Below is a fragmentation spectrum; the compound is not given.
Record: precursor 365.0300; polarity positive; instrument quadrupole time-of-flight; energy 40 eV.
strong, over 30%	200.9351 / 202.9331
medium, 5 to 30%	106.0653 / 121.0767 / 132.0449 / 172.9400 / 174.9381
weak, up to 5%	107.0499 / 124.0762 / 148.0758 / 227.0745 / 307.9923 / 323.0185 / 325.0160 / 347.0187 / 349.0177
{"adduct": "[M+H]+", "formula": "C16H14BrFN2O2", "rdbe": "10", "smiles": "Brc1cc(F)ccc1C(=O)Nc1ccc(NC(C)=O)c(C)c1"}
